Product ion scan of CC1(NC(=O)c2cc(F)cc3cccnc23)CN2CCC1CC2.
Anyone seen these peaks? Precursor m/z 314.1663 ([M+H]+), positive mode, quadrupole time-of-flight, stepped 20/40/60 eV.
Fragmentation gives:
**+++, >30%** 314.167 [C18H21FN3O+], 173.052 [C10H6FN2+]
**++, 5-30%** 191.062 [C10H8FN2O+], 174.036 [C10H5FNO+], 146.040 [C9H5FN+], 142.123, 124.112 [C8H14N+]
**+, <5%** 112.112 [C7H14N+], 109.089 [C7H11N+], 96.081 [C6H10N+], 95.086 [C7H11+], 84.081 [C5H10N+], 82.065 [C5H8N+]
Collision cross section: 175.0
